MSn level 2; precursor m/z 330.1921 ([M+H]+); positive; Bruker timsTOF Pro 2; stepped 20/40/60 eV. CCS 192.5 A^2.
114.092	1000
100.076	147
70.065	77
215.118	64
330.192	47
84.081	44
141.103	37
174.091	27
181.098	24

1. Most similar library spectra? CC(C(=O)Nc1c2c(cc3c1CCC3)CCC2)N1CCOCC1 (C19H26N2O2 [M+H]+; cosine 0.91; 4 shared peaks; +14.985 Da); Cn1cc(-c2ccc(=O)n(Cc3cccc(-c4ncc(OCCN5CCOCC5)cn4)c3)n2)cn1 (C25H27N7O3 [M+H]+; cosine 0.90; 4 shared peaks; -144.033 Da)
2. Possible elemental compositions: C17H23N5O2 (-1.1 ppm), C15H22F3N5 (+6.4 ppm), C17H28FNO2S (+7.1 ppm); 25 CHNOPSFCl formulas within 10 ppm
3. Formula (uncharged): C17H23N5O2
4. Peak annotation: 114.092 C6H12NO+, 100.076 C5H10NO+, 70.065 C4H8N+
5. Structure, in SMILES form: Cc1cccc(C)c1NC(=O)c1cn(CCN2CCOCC2)nn1
